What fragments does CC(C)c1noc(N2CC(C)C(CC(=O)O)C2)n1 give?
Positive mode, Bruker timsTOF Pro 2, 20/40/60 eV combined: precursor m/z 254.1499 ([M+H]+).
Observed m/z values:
strong (>30%): 170.0818 254.1505
medium (5-30%): 79.0554 81.0708 82.0659 85.0658 109.0657 110.0608 124.0764 126.0919 152.0718
